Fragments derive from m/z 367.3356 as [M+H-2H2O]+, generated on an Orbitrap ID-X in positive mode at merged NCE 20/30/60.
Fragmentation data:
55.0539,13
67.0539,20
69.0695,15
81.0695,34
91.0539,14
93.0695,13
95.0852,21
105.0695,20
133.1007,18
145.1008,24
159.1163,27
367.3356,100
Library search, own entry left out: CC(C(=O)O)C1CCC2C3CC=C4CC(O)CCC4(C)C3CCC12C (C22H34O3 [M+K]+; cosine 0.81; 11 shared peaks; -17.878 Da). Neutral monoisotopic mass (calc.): 402.3498. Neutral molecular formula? C27H46O2. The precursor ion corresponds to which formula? C27H43+. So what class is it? Lipids and lipid-like molecules > Steroids and steroid derivatives. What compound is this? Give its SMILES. CC(C)CCCC(C)C1CCC2C3C(O)C=C4CC(O)CCC4(C)C3CCC12C. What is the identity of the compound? 7alpha-Hydroxycholesterol.
